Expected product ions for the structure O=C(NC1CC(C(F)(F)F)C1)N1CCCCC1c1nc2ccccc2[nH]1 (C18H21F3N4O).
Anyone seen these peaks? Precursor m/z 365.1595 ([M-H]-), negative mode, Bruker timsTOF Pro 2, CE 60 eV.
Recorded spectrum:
117.045:100[C7H5N2-] 130.053:3[C8H6N2-] 142.041:6[C8H4N3-] 143.061:6[C9H7N2-] 156.068:3[C10H8N2-] 170.073:3[C10H8N3-] 198.104:11 200.120:80[C12H14N3-]
CCS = 184.1
